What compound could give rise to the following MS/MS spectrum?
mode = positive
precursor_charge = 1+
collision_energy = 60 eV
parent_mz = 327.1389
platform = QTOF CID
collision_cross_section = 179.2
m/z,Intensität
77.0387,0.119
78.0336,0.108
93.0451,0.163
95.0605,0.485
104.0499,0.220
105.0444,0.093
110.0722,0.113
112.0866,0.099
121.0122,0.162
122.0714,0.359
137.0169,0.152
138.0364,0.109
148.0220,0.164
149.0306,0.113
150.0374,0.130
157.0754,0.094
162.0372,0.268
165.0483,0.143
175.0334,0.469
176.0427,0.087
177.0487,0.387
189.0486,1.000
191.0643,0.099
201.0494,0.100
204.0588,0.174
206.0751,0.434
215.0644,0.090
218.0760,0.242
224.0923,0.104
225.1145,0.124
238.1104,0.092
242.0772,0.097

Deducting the [M+H]+ adduct from the precursor gives 327.1389 - 1.0073 = 326.1316 Da.
The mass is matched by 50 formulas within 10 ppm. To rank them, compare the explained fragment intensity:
C16H18N6S +0.8 ppm, 100%
C12H18N6O5 -6.9 ppm, 98%
C13H19FN6OS -2.7 ppm, 97%
C15H23ClN4S -4.8 ppm, 94%
Formula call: C16H18N6S | +0.8 ppm | RDBE 11
Reading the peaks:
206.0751 C10H12N3S+, loss of C6H7N3
189.0486 C10H9N2S+, loss of C6H10N4
177.0487 C9H9N2S+, loss of C7H10N4
175.0334 C9H7N2S+, loss of C7H12N4
95.0605 C5H7N2+, loss of C11H12N4S
Formula C16H18N6S - structure Cc1nc(N2Cc3c(N)nn(C)c3C2)c2c3c(sc2n1)CCC3.
